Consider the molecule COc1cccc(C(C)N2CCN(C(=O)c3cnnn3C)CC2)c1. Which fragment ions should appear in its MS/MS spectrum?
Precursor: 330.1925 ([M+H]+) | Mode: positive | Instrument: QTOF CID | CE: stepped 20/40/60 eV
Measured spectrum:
135.081 : 100 "C9H11O+"
196.120 : 46 "C8H14N5O+"
105.070 : 29 "C8H9+"
103.055 : 14 "C8H7+"
79.055 : 12 "C6H7+"
77.039 : 11 "C6H5+"
120.057 : 7
91.055 : 4 "C7H7+"
CCS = 187.6
